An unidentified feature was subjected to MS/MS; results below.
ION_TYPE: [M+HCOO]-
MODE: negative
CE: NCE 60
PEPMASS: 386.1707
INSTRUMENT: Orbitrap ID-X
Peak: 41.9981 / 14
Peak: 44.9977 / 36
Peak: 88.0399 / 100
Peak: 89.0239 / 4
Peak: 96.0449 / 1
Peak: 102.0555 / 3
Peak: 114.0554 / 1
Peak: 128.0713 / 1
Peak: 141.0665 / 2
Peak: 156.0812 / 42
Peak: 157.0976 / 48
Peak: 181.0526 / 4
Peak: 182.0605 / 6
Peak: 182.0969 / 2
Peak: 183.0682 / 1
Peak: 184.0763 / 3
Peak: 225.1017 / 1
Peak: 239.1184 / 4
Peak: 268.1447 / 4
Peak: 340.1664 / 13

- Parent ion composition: C20H24N3O5-
- Peak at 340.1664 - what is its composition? C19H22N3O3-
- Formula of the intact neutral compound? C19H23N3O3
- Inferred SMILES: COCC(=O)N1CCN(C(=O)c2c[nH]cc2Cc2ccccc2)CC1
